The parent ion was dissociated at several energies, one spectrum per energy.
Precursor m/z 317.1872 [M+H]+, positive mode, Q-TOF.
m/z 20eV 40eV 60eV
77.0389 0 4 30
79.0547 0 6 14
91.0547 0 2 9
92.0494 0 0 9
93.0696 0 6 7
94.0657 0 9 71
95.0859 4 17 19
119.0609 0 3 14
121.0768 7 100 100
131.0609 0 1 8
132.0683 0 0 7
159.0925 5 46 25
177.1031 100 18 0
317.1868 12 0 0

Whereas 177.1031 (C10H13N2O+) is the most intense fragment under gentle conditions, 121.0768 (C7H9N2+) prevails under harsh ones.
Assign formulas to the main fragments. 177.1031 C10H13N2O+, 159.0925 C10H11N2+, 121.0768 C7H9N2+, 119.0609 C7H7N2+, 95.0859 C7H11+, 94.0657 C6H8N+, 79.0547 C6H7+, 77.0389 C6H5+
Deduce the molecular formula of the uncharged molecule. C18H24N2O3
Give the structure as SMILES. CC1CN(C(=O)CCC2CCOCC2)c2ccccc2NC1=O
